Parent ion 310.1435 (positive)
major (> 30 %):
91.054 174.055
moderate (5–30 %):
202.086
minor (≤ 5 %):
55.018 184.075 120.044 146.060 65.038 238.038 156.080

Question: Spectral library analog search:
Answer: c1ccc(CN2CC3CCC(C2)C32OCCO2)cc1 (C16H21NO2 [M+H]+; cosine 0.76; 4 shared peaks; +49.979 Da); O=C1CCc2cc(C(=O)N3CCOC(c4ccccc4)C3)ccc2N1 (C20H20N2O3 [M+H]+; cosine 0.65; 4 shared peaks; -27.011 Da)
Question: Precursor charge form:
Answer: [M+H]+
Question: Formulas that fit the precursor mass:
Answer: C17H21F2NS (-0.2 ppm), C19H19NO3 (-0.9 ppm), C11H21ClFN5O2 (-1.8 ppm), C13H20N5O2P (+2.5 ppm); 18 CHNOPSFCl formulas within 5 ppm
Question: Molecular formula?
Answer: C19H19NO3
Question: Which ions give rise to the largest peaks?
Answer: 202.086 C12H12NO2+, 174.055 C10H8NO2+, 91.054 C7H7+
Question: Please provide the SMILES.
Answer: O=c1c(CCCOCc2ccccc2)c(O)[nH]c2ccccc12
Question: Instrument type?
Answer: Orbitrap ID-X
Question: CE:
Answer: NCE 60
